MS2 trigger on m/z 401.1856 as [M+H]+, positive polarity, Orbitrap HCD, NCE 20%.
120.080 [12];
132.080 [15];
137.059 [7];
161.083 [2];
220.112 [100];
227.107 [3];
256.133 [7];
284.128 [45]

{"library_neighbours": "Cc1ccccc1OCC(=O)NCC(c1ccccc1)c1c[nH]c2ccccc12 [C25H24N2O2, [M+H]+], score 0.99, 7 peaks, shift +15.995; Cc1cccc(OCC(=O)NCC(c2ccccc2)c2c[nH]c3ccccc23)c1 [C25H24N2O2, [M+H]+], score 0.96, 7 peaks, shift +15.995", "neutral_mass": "400.1787", "formula": "C25H24N2O3", "fragments": "284.128 C17H18NO3+; 256.133 C16H18NO2+; 220.112 C16H14N+; 132.080 C9H10N+; 120.080 C8H10N+", "smiles": "COc1ccc(OCC(=O)NCC(c2ccccc2)c2c[nH]c3ccccc23)cc1"}
